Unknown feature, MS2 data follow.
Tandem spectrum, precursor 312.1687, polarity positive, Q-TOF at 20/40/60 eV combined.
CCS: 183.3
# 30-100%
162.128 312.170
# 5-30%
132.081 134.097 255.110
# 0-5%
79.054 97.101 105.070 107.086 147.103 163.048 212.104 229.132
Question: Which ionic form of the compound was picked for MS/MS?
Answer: [M+Na]+
Question: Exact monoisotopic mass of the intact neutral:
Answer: 289.1790
Question: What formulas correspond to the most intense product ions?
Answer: 255.110 C13H16N2NaO2+, 229.132 C12H18N2NaO+, 163.048 C6H8N2NaO2+, 162.128 C11H16N+, 134.097 C9H12N+, 132.081 C9H10N+, 105.070 C8H9+
Question: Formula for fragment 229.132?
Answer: C12H18N2NaO+
Question: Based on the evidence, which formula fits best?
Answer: C16H23N3O2
Question: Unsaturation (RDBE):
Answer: 7
Question: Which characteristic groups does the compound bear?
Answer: amide; aniline nitrogen; urea; benzene ring
Question: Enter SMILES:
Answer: C=CCNC(=O)NC(=O)CN(CC)c1cc(C)ccc1C
